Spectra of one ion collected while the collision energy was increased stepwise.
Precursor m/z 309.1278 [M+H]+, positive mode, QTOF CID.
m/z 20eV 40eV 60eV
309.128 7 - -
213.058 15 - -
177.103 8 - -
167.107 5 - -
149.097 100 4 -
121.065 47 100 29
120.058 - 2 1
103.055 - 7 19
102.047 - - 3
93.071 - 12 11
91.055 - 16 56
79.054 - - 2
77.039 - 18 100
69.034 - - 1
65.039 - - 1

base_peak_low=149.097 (C10H13O+); base_peak_high=77.039 (C6H5+)
{"formula": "C15H20N2O3S", "smiles": "CCOc1cc(S(=O)(=O)n2nc(C)cc2C)c(C)cc1C"}
